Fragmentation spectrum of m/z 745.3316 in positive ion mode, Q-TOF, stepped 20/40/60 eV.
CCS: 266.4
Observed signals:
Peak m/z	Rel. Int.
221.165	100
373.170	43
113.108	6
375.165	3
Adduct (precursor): [2M+H]+. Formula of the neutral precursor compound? C19H24N4O2S. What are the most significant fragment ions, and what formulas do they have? 221.165 C13H21N2O+, 113.108 C6H13N2+. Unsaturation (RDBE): 10. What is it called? 2-(cyclopent-2-en-1-yl)-1-(4-{1-[3-(thiophen-2-yl)-1,2,4-oxadiazol-5-yl]ethyl}piperazin-1-yl)ethan-1-one. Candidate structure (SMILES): CC(c1nc(-c2cccs2)no1)N1CCN(C(=O)CC2C=CCC2)CC1.
